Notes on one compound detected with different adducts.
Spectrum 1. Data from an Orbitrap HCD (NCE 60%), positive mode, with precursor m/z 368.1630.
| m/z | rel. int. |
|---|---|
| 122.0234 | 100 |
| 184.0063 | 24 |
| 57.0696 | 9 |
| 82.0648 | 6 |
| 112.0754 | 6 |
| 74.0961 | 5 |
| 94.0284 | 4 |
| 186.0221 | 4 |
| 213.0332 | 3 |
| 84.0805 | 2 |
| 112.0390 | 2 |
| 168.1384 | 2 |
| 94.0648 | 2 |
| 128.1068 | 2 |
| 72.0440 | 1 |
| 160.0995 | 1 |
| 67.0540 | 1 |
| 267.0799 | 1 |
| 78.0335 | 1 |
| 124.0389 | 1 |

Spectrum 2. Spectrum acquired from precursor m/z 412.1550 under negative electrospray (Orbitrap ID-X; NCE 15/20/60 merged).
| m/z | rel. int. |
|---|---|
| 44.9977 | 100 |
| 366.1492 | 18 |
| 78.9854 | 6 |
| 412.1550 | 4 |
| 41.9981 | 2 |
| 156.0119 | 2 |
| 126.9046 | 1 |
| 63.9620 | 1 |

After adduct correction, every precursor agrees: 367.1557 from 368.1630 as [M+H]+, 367.1568 from 412.1550 as [M+HCOO]-.
Formula: C17H25N3O4S
Fragments: from the [M+H]+ precursor, 184.0063 C7H6NO3S+, 112.0754 C6H10NO+, 82.0648 C5H8N+, 74.0961 C4H12N+, 57.0696 C4H9+
Smiles: CC(C)CNC(=O)C1CCN(C(=O)c2ccc(S(C)(=O)=O)nc2)CC1
